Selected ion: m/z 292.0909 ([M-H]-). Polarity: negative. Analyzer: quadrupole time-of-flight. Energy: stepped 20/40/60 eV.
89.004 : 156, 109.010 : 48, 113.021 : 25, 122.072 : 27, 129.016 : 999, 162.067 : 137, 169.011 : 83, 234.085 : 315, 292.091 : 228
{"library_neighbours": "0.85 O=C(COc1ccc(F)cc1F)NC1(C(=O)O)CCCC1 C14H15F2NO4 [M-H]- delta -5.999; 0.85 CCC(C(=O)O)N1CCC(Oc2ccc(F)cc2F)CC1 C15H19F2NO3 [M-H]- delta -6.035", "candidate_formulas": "C9H11N9O3 (-1.1 ppm), C14H13F2N3O2 (+2.0 ppm), C11H17F2N3O2S (-9.5 ppm); 33 CHNOPSFCl formulas within 10 ppm", "formula": "C14H13F2N3O2", "fragments": "234.085 C12H10F2N3-; 162.067 C8H8N3O-; 129.016 C6H3F2O-", "name": "N-(4-cyclopropyl-1H-pyrazol-3-yl)-2-(3,4-difluorophenoxy)acetamide", "smiles": "O=C(COc1ccc(F)c(F)c1)Nc1n[nH]cc1C1CC1"}
